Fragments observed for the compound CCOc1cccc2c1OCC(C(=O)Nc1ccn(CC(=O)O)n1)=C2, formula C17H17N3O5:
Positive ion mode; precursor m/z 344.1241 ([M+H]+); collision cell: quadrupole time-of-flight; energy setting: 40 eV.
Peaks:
203.0719:999 175.0400:866 147.0450:773 122.0357:545 157.0294:444 252.0776:356 129.0345:298 103.0551:287 290.1141:272 131.0501:237 175.0756:188 261.0743:177 262.0824:149 152.0460:149 168.0417:134 223.0509:113 174.0321:108 96.0562:103 119.0503:99 149.0603:95
